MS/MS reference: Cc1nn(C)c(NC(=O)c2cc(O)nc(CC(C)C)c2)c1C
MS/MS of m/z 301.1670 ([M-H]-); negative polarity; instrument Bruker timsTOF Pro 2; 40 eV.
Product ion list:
107.0381	7
122.0973	100	C8H12N-
150.0923	78	C9H12NO-
258.1116	4	C13H14N4O2-
301.1681	18	C16H21N4O2-
